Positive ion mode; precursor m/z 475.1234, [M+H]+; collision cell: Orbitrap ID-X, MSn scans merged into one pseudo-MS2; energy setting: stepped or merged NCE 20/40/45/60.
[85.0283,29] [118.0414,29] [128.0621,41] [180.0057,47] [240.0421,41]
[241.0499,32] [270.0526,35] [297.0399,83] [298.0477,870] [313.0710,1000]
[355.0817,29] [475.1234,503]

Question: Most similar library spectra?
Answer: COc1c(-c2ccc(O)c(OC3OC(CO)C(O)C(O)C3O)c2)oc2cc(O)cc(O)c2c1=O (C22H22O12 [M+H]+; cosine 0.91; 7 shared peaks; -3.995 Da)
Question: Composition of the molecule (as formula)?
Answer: C23H22O11
Question: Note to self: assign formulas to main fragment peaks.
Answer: 313.0710 C17H13O6+, 298.0477 C16H10O6+, 297.0399 C16H9O6+
Question: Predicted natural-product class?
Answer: Shikimates and Phenylpropanoids; Isoflavonoids; Isoflavones
Question: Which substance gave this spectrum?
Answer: 5-Methoxy-4'-(beta-D-glucopyranosyloxy)-6,7-(methylenedioxy)isoflavone
Question: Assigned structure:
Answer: COc1c2c(cc3occ(-c4ccc(OC5OC(CO)C(O)C(O)C5O)cc4)c(=O)c13)OCO2
Question: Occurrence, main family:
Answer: Iridaceae
